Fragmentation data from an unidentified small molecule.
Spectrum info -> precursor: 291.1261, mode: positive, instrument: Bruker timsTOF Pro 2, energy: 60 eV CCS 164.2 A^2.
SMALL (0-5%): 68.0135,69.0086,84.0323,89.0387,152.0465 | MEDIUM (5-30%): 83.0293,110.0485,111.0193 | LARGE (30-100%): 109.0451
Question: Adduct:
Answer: [M+H]+
Question: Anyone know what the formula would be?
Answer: C14H15FN4O2
Question: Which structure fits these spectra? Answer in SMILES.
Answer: COc1cc(NC(=O)N(C)Cc2cccc(F)c2)ncn1
